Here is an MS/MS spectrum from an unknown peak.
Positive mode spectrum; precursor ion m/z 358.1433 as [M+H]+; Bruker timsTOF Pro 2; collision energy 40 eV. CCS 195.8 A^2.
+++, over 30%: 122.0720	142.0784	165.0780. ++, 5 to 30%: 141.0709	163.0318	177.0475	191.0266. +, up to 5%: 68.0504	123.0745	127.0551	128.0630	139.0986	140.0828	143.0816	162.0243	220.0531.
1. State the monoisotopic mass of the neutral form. 357.1356
2. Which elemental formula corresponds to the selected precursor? C18H21ClN5O+
3. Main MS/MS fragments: 165.0780 C7H9N4O+; 142.0784 C11H10+; 122.0720 C6H8N3+
4. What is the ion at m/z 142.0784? C11H10+
5. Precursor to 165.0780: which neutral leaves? C11H12ClN
6. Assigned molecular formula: C18H20ClN5O
7. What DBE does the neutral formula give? 11
8. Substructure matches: urea; benzene ring; aryl chloride
9. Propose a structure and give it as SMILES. O=C(NCc1nc(C2CC2)n[nH]1)N1CC=C(c2cccc(Cl)c2)CC1
